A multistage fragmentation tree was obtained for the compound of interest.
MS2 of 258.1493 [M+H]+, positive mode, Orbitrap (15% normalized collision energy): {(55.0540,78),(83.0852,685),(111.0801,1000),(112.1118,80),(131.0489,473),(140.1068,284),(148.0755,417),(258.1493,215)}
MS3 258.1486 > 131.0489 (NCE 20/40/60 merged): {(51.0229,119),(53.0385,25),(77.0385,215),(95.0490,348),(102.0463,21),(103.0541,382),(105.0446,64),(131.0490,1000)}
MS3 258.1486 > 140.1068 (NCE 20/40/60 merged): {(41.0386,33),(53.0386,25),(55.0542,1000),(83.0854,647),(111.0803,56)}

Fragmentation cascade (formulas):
C16H20NO2+ -(C7H13NO)-> C9H7O+
C16H20NO2+ -(C8H6O)-> C8H14NO+
formula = C16H19NO2
smiles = CC1(C)CC(C(=O)NCc2coc3ccccc23)C1
